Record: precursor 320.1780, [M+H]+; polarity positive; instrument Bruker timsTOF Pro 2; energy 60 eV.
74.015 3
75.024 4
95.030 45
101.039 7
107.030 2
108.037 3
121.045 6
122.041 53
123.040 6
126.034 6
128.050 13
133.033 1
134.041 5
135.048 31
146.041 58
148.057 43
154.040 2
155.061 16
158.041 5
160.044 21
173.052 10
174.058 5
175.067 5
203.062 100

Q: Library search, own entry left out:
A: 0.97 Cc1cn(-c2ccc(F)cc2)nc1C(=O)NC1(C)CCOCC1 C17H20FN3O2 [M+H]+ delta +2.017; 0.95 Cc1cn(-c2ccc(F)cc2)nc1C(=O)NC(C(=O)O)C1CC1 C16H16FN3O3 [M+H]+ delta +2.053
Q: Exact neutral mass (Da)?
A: 319.1696
Q: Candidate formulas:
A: C10H22FN9S (+1.4 ppm), C17H22FN3O2 (+3.5 ppm), C12H20F3N7 (-7.8 ppm), C10H19F2N9O (+8.3 ppm); 24 CHNOPSFCl formulas within 10 ppm
Q: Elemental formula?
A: C17H22FN3O2
Q: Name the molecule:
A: 1-(4-fluorophenyl)-N-(1-hydroxy-2-methylpentan-2-yl)-4-methyl-1H-pyrazole-3-carboxamide
Q: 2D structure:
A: CCCC(C)(CO)NC(=O)c1nn(-c2ccc(F)cc2)cc1C
